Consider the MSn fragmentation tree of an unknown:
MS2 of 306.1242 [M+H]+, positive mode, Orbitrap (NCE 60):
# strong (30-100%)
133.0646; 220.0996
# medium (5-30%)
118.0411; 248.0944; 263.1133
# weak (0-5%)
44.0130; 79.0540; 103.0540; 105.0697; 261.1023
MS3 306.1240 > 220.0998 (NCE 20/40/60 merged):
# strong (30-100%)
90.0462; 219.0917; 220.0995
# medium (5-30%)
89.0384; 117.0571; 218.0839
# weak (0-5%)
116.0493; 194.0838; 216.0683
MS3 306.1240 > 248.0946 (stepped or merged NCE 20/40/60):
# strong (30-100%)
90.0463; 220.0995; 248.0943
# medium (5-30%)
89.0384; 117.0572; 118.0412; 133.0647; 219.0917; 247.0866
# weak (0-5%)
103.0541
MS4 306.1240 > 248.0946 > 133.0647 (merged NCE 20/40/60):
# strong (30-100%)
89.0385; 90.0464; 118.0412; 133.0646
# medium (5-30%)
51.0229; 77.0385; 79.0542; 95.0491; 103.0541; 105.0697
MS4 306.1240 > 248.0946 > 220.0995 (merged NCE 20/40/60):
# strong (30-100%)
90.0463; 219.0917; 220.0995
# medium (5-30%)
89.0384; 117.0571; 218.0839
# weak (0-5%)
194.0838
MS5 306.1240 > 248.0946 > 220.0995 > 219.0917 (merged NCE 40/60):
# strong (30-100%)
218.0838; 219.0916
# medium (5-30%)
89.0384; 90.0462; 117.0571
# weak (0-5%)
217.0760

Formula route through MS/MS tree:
C18H16N3O2+ -(C3H4NO2)-> C15H12N2+
C18H16N3O2+ -(C2H4NO)-> C16H12N2O+ -(CO)-> C15H12N2+ -(H)-> C15H11N2+
Formula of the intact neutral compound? C18H15N3O2
Structural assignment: COc1ccc(-c2ccnc(-c3ccc(C(N)=O)cc3)n2)cc1
